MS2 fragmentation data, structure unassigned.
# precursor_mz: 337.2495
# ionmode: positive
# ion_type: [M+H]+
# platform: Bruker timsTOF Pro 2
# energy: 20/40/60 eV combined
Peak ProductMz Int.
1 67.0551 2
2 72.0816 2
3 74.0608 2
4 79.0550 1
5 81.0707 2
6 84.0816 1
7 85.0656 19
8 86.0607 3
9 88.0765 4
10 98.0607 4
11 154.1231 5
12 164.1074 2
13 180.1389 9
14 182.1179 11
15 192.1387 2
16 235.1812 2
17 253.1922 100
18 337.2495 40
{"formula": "C19H32N2O3", "smiles": "N1(C(=O)C2CC23CCN(CCOC2CCCCO2)CC3)CCCC1"}
